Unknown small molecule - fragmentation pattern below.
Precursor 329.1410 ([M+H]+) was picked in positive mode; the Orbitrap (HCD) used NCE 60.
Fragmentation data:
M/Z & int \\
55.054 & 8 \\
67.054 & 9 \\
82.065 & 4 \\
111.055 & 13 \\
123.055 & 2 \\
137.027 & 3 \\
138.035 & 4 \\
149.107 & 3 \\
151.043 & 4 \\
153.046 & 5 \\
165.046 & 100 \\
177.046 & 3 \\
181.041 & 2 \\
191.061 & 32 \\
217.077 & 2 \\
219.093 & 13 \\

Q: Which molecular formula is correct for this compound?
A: C17H17FN4O2
Q: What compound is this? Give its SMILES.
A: C(Oc1ccc(C)nn1)C1CCN(c2nc3ccc(F)cc3o2)C1
